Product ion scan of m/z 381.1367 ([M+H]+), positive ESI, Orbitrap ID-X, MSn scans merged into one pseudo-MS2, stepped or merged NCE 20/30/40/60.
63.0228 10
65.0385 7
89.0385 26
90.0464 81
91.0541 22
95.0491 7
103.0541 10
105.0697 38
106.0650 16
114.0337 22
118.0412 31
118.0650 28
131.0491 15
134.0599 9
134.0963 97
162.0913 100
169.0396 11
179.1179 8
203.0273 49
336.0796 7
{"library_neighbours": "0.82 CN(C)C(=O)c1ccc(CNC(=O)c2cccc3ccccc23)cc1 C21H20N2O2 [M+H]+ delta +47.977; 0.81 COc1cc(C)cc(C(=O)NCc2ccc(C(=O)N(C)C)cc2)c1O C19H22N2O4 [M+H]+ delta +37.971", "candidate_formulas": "C11H20N6O9 (+0.7 ppm), C20H20N4O2S (-3.3 ppm), C11H22FN8O2PS (-3.6 ppm), C8H17F5N10S (+4.1 ppm), C10H25ClN4O9 (-4.2 ppm); 68 CHNOPSFCl formulas within 5 ppm", "formula": "C20H20N4O2S", "fragments": "203.0273 C10H7N2OS+; 162.0913 C10H12NO+; 134.0963 C9H12N+; 118.0650 C8H8N+; 118.0412 C8H6O+; 114.0337 C8H4N+; 90.0464 C7H6+; 89.0385 C7H5+", "smiles": "CN(C)C(=O)c1ccc(CNC(=O)c2ncsc2Nc2ccccc2)cc1", "name": "N-{[4-(dimethylcarbamoyl)phenyl]methyl}-5-(phenylamino)-1,3-thiazole-4-carboxamide"}
